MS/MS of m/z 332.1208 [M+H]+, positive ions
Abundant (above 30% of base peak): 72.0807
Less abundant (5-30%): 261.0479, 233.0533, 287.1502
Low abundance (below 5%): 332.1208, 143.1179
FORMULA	C14H16F3N3O3
PRECURSOR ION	C14H17F3N3O3+
FRAGMENTS	261.0479 C10H8F3N2O3+, 233.0533 C9H8F3N2O2+, 143.1179 C7H15N2O+, 72.0807 C4H10N+
GROUPS	amide; pyridine; pyrrolidine; trifluoromethyl
SMILES	CC(NC(=O)c1c[nH]c(=O)c(C(F)(F)F)c1)C(=O)N1CCCC1
NAME	6-oxo-N-[(2S)-1-oxo-1-(pyrrolidin-1-yl)propan-2-yl]-5-(trifluoromethyl)-1,6-dihydropyridine-3-carboxamide
INSTRUMENT	Orbitrap ID-X
COLLISION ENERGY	15% (normalized)
